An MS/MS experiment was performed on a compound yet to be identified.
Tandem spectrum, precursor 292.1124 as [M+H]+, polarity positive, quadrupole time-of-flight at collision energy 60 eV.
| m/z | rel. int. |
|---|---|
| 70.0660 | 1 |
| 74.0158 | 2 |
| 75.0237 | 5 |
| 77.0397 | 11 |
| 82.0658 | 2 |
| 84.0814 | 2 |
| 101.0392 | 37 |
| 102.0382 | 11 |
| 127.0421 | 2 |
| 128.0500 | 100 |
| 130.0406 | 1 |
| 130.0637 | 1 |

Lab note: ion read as [M+H]+, so M = 292.1124 - 1.0073 = 291.1051 Da.
Exam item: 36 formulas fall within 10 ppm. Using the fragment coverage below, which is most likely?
C12H11F2N7 +2.5 ppm, 94%
C19H14FNO -2.8 ppm, 94%
C14H17N3O2S +3.4 ppm, 100%
C16H15F2NO2 -6.7 ppm, 94%
C11H13N7O3 -9.8 ppm, 94%
The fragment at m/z 102.0382 argues against C12H11F2N7, since only C14H17N3O2S gives a fit, namely C4H8NS+.
Most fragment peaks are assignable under C14H17N3O2S, so it is kept (+3.4 ppm, RDBE 8).
Consistent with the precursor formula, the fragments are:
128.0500 C9H6N+, loss of C5H12N2O2S
102.0382 C4H8NS+, loss of C10H10N2O2
77.0397 C6H5+, loss of C8H13N3O2S; phenyl
Fragment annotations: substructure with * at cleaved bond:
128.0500 *c1cccc2ncccc12
Taken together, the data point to 1-[1-(quinoline-5-sulfonyl)pyrrolidin-2-yl]methanamine (C14H17N3O2S; NCC1CCCN1S(=O)(=O)c1cccc2ncccc12).
